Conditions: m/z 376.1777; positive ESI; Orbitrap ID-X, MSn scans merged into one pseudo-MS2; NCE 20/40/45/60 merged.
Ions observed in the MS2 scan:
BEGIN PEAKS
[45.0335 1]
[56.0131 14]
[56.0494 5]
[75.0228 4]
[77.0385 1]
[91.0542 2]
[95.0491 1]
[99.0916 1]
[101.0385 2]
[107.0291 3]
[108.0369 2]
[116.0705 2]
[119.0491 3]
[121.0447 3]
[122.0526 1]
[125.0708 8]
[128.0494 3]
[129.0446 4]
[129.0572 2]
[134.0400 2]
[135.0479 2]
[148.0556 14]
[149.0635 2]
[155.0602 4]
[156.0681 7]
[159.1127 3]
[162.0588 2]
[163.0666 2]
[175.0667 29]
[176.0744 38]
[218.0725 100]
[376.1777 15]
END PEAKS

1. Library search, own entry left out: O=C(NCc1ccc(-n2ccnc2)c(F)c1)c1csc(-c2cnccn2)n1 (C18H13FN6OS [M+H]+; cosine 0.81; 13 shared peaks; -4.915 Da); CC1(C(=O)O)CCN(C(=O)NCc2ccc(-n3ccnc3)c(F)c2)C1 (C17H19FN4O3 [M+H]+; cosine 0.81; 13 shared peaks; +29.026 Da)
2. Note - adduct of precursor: [M+H]+
3. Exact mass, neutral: 375.1707
4. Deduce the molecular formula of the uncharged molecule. C18H22FN5O3
5. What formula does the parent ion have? C18H23FN5O3+
6. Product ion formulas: 218.0725 C11H9FN3O+, 176.0744 C10H9FN2+, 175.0667 C10H8FN2+
7. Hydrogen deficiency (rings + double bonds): 10
8. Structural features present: amide; methoxy; urea; benzene ring; piperazine; imidazole; aryl fluoride
9. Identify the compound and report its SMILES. COCC(=O)N1CCN(C(=O)NCc2ccc(-n3ccnc3)c(F)c2)CC1
10. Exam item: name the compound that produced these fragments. N-{[3-fluoro-4-(1H-imidazol-1-yl)phenyl]methyl}-4-(2-methoxyacetyl)piperazine-1-carboxamide
